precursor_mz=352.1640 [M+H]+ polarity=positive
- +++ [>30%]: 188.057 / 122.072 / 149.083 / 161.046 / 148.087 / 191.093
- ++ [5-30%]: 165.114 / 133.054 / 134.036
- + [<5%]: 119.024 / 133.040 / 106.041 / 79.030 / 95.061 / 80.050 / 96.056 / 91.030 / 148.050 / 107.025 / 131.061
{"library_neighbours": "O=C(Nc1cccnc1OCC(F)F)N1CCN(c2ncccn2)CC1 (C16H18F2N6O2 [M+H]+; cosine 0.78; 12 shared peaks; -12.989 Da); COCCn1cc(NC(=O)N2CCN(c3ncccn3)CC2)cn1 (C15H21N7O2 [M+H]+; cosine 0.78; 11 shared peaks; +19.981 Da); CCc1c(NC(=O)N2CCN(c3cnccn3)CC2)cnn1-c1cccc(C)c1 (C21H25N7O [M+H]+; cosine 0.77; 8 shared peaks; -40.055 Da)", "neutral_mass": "351.1556", "formula": "C16H17N9O", "groups": "urea; pyridine; piperazine; pyrimidine", "smiles": "N1(C(=O)Nc2cccnc2-n2cncn2)CCN(c2ncccn2)CC1", "name": "4-(pyrimidin-2-yl)-N-[2-(1H-1,2,4-triazol-1-yl)pyridin-3-yl]piperazine-1-carboxamide", "instrument": "Bruker timsTOF Pro 2", "collision_energy": "40 eV", "ccs": "172.7"}
